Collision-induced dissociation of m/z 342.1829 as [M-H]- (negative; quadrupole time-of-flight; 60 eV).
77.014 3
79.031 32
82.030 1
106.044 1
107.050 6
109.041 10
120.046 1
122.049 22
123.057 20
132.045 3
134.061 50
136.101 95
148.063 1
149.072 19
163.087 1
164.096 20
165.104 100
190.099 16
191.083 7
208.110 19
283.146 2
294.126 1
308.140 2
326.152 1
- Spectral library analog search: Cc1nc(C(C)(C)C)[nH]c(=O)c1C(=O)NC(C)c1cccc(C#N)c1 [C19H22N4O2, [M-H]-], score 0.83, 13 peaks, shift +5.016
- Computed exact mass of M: 343.1896
- Which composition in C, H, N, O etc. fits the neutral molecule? C19H25N3O3
- Determine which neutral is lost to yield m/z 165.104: C10H11NO2
- Give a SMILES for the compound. COc1cc(CNC(=O)c2c(C)nc(C(C)(C)C)[nH]c2=O)ccc1C
